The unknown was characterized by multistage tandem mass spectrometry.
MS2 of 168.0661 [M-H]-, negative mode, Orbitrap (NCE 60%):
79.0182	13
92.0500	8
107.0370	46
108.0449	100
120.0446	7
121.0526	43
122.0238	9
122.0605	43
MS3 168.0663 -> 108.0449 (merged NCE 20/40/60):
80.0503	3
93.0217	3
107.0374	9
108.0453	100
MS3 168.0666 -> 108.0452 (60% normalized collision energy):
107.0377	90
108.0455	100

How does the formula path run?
C8H10NO3- -(C2H4O2)-> C6H6NO-
C8H10NO3- -(C2H4O2)-> C6H6NO-
{"formula": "C8H11NO3", "class": "Pyridoxines", "name": "pyridoxine", "smiles": "Cc1ncc(CO)c(CO)c1O"}
